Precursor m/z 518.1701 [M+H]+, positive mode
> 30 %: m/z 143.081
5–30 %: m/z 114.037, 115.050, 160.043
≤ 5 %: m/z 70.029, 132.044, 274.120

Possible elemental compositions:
C15H28F5N5O7S (-0.3 ppm), C23H27N5O7S (-0.6 ppm), C15H31N7O9S2 (+0.7 ppm), C14H34F2N5O7PS2 (+4.4 ppm); 213 CHNOPSFCl formulas within 5 ppm
Give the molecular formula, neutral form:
C23H27N5O7S
Assign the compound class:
Amino acids, peptides, and analogues
Putative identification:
piperacillin
Predicted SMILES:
CCN1CCN(C(=O)NC(C(=O)NC2C(=O)N3C2SC(C)(C)C3C(=O)O)c2ccccc2)C(=O)C1=O
Which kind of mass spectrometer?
Orbitrap ID-X
Which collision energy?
merged NCE 15/20/60
